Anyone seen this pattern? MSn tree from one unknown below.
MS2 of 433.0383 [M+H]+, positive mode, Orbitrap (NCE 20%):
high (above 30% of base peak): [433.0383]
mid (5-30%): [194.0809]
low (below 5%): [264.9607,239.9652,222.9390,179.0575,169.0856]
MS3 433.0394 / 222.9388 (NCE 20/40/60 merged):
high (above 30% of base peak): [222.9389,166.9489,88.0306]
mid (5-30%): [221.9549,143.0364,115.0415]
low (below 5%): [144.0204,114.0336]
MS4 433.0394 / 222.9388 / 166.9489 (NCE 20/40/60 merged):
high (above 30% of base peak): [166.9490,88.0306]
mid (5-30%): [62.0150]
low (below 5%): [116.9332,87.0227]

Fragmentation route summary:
C19H18BrN2O5+, minus C10H14N2O3 gives C9H4BrO2+, minus C2O2 gives C7H4Br+
Question: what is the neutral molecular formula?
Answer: C19H17BrN2O5
Question: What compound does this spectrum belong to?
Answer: 5-bromo-N'-[(E)-(2,4,6-trimethoxyphenyl)methylidene]-1-benzofuran-2-carbohydrazide
Question: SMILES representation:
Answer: COc1cc(OC)cc(OC)c1C=NNC(=O)c1cc2cc(Br)ccc2o1
